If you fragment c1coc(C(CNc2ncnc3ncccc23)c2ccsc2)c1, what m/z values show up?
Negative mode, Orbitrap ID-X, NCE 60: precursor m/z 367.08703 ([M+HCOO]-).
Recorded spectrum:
peak|m/z|intensidad %|asignación
1|135.02657|100|C8H7S-
2|145.05107|85|C7H5N4-
3|163.02139|41|C9H7OS-
4|133.01097|15|C8H5S-
5|118.04032|13|
6|44.99766|9|
7|106.99543|5|C6H3S-
8|158.05911|4|
9|179.01622|2|
